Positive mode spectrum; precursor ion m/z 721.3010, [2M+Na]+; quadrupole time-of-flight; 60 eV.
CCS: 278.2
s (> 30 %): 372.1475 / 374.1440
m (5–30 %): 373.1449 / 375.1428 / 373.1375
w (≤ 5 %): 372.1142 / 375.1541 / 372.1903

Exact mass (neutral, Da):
349.1557
Elemental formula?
C18H24ClN3O2
